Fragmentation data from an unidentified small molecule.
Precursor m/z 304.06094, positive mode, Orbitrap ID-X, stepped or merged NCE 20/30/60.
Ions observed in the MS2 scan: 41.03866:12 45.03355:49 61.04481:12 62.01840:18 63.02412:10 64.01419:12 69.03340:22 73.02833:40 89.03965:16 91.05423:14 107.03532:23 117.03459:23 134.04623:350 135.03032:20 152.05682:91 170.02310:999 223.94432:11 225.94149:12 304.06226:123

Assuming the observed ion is [M+H]+, M is 304.06094 - 1.0073 = 303.0537 Da.
My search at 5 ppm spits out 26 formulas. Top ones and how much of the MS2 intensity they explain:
C10H11ClFN5O3 +0.7 ppm, 97%
C8H7F2N7O4 +3.0 ppm, 97%
C8H10FN7O3S -4.4 ppm, 98%
No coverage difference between C10H11ClFN5O3 and C8H10FN7O3S was observed; formula = C10H11ClFN5O3 (+0.7 ppm, RDBE 7).
So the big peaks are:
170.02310 C5H5ClN5+, loss of C5H7FO3
134.04623 C5H4N5+, loss of C5H8ClFO3
73.02833 C3H5O2+, loss of C7H7ClFN5O
45.03355 C2H5O+, loss of C8H7ClFN5O2
The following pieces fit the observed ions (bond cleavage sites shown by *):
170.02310 *n1cnc2c(N)nc(Cl)nc21
134.04623 *c1nc(N)c2ncn(*)c2n1
73.02833 *C(O)C(*)CO
Spectrum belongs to Clofarabine (C10H11ClFN5O3); structure given as Nc1nc(Cl)nc2c1ncn2C1OC(CO)C(O)C1F.
